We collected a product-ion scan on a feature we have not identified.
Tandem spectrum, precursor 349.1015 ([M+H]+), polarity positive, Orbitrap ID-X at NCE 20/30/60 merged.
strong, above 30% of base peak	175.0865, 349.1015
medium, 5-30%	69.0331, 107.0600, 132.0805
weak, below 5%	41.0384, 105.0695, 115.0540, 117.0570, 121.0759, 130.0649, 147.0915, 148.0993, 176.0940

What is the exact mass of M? 348.0944. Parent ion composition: C17H18FN2O3S+. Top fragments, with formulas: 175.0865 C10H11N2O+, 147.0915 C9H11N2+, 132.0805 C9H10N+, 117.0570 C8H7N+, 107.0600 C6H7N2+, 69.0331 C4H5O+. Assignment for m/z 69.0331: C4H5O+. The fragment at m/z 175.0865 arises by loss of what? C7H7FO2S. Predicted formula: C17H17FN2O3S. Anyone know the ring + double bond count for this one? 10. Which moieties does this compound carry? lactam, aniline nitrogen, sulfonamide, benzene ring, aryl fluoride. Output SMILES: Cc1cc(S(=O)(=O)Nc2ccc(N3CCCC3=O)cc2)ccc1F.
